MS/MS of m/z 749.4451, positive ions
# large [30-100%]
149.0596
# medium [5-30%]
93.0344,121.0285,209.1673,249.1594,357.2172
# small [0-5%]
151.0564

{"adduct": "[2M+H]+", "formula": "C21H30N2O4", "smiles": "CCOc1ccc(C(=O)N2CCC(NC(=O)CC3(O)CCCC3)CC2)cc1", "instrument": "Bruker timsTOF Pro 2", "collision_energy": "60 eV", "ccs": "287.7"}
